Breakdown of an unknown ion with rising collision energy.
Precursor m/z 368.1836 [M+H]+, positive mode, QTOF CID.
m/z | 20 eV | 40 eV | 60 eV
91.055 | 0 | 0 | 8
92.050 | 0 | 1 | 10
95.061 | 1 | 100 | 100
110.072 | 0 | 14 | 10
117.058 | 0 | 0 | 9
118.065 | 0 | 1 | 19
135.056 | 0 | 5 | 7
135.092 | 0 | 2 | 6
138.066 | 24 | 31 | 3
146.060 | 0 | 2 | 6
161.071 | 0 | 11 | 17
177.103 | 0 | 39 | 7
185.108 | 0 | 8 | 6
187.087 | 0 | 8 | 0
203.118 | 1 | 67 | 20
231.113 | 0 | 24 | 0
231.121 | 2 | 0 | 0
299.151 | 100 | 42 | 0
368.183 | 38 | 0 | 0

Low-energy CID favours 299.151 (C16H19N4O2+), whereas high-energy CID favours 95.061 (C5H7N2+).
{"fragments": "299.151 C16H19N4O2+; 231.113 C13H15N2O2+; 203.118 C12H15N2O+; 177.103 C10H13N2O+; 161.071 C9H9N2O+; 138.066 C6H8N3O+; 118.065 C8H8N+; 110.072 C5H8N3+", "formula": "C18H21N7O2", "smiles": "CC(C(=O)Nc1cccc(NC(=O)CCCn2cncn2)c1)n1cccn1"}
